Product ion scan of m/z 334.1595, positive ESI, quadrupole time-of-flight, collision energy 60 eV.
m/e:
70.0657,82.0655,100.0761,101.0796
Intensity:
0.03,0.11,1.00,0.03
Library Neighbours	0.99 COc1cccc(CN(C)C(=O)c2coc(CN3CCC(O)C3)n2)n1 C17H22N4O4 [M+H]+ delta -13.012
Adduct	[M+H]+
Formula	C17H23N3O2S
Fragments	100.0761 C5H10NO+; 82.0655 C5H8N+
Smiles	N#Cc1c(NC(=O)CCN2CCC(O)C2)sc2c1CCCCC2
